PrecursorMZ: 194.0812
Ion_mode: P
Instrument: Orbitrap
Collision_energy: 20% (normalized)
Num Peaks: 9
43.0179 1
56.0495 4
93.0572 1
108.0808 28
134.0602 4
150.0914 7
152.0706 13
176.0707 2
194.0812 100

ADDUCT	[M+H]+
CANDIDATE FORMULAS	C10H11NO3 (+0.2 ppm), C8H13F2NS (+1.3 ppm), C5H12ClN5O (+4.6 ppm)
FORMULA	C10H11NO3
SMILES	N(C)(C(C)=O)c1ccc(C(=O)O)cc1
